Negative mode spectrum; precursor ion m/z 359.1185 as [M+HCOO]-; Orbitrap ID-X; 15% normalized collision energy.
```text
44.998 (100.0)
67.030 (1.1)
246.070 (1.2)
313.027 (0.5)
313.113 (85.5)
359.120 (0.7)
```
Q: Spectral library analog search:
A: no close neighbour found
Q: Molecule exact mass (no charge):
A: 314.1201
Q: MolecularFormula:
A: C16H18N4OS
Q: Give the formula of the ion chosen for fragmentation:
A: C17H19N4O3S-
Q: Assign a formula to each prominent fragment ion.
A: 313.113 C16H17N4OS-
Q: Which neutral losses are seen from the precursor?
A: CH2O2 (formic acid from the adduct) to 313.113
Q: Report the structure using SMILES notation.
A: O=C(CC(c1ccsc1)n1cccc1)NCCn1cccn1
